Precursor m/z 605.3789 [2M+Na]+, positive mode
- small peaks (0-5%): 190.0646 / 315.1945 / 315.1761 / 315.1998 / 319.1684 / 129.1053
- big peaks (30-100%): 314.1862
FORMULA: C16H25N3O2
SMILES: CCC1OCCCC1C(=O)N1CCC(c2ncc[nH]2)CC1
NAME: 1-(2-ethyloxane-3-carbonyl)-4-(1H-imidazol-2-yl)piperidine
INSTRUMENT: Bruker timsTOF Pro 2
COLLISION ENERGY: 40 eV
CCS: 249.1
